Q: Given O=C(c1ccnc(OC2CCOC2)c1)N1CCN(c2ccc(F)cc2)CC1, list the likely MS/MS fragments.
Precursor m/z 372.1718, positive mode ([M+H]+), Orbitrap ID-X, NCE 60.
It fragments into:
259.0873  16 / 192.0652  2 / 191.0812  6 / 179.0977  5 / 173.0708  5 / 165.0657  7 / 162.0546  2 / 150.0711  7 / 147.0551  3 / 138.0711  15 / 122.0234  100 / 96.0442  4 / 94.0285  48 / 71.0489  18 / 70.0285  5 / 67.0176  5 / 56.0494  12 / 41.0385  2
